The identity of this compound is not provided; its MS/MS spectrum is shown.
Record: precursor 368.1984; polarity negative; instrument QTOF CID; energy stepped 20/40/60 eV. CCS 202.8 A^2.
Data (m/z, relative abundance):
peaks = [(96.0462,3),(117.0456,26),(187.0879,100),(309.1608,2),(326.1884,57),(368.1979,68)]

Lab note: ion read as [M-H]-, so M = 368.1984 + 1.0073 = 369.2057 Da.
Accurate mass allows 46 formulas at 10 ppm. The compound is C21H27N3O3 (+1.2 ppm, 10 rings plus double bonds).
Product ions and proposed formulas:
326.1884 C19H24N3O2-, loss of ketene (C2H2O)
187.0879 C11H11N2O-, loss of C10H15NO2
117.0456 C7H5N2-, loss of C14H21NO3
Annotation: CC(=O)NC1(C(=O)Nc2cccc(-c3nc(C)c(C)o3)c2)CCC(C)CC1, C21H27N3O3
